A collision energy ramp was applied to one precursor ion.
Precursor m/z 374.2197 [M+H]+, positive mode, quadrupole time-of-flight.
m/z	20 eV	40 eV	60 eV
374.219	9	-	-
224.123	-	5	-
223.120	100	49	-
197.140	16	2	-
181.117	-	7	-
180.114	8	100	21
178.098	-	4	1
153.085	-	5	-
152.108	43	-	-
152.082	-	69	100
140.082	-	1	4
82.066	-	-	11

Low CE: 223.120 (C10H15N4O2+) most intense. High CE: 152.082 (C7H10N3O+) most intense.
Question: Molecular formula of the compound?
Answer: C19H27N5O3
Question: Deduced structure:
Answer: Cc1cccc(OCCNC(=O)NCCCn2nc3n(c2=O)CCCC3)c1
